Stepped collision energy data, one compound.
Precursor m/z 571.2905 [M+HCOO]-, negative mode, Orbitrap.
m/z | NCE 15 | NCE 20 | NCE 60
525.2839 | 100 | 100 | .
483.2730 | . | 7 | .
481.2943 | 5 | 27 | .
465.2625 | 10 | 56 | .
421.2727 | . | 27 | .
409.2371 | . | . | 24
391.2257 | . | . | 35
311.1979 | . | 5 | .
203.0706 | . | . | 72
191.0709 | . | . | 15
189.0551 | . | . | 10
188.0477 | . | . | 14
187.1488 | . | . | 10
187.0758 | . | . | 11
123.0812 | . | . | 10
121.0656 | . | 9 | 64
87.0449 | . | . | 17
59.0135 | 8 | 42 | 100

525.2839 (C31H41O7-) rules the low-energy spectrum, and 59.0135 (C2H3O2-) rules the high-energy one.
Q: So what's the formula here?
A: C31H42O7
Q: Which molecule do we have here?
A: Helvolinic acid
Q: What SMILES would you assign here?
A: C(CCC(C(=O)O)=C1C(OC(C)=O)CC2(C)C1CCC1C3(C)C=CC(=O)C(C)C3C(O)C(=O)C12C)=C(C)C
Q: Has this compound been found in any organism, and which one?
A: Chaetomidium setosum, Cephalosporium caerulens
